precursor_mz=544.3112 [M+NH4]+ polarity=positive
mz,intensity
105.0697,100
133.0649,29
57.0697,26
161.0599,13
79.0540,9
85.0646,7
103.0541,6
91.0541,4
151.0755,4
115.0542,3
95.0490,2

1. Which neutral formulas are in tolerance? C17H40F2N6O10 (0.0 ppm), C27H42O10 (-0.8 ppm), C24H39F5N4OS (+1.7 ppm); 115 CHNOPSFCl formulas within 5 ppm
2. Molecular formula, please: C27H42O10
3. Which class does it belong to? Organic acids and derivatives > Carboxylic acids and derivatives > Tetracarboxylic acids and derivatives
4. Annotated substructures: ester, alcohol
5. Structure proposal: CC(=O)OC1CC2C(COC(=O)CC(C)C)=COC(OC(=O)CC(C)C)C2C1(O)COC(=O)CC(C)C
6. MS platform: Orbitrap ID-X
7. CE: NCE 60%
